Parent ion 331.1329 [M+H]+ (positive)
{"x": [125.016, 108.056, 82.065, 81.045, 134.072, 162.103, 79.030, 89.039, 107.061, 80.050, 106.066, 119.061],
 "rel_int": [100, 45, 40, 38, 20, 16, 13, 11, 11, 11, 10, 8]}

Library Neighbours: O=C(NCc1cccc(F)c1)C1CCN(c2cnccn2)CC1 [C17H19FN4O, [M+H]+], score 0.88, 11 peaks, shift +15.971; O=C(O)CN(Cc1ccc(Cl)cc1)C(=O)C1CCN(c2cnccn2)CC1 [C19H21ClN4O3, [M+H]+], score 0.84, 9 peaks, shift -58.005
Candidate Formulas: C17H19ClN4O (+2.7 ppm), C12H27O6PS (-2.9 ppm), C13H24ClFO6 (+3.3 ppm), C15H23FN2OS2 (+6.2 ppm), C13H23N4O2PS (-7.0 ppm); 63 CHNOPSFCl formulas within 10 ppm
Formula: C17H19ClN4O
Fragments: 125.016 C7H6Cl+; 108.056 C5H6N3+; 82.065 C5H8N+
Smiles: O=C(NCc1ccccc1Cl)C1CCN(c2cnccn2)CC1
Instrument: Bruker timsTOF Pro 2
Collision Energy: 60 eV
Ccs: 171.6
